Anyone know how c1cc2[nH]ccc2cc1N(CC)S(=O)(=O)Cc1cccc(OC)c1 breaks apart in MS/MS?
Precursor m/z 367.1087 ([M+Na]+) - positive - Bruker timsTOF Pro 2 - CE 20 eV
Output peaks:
+ [≤ 5 %]: m/z 181.074 [C10H10N2Na+]
++ [5–30 %]: m/z 145.062 [C8H10NaO+]	159.093	303.144
+++ [> 30 %]: m/z 182.082	209.024 [C8H10NaO3S+]	367.109 [C18H20N2NaO3S+]
Collision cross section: 180.9
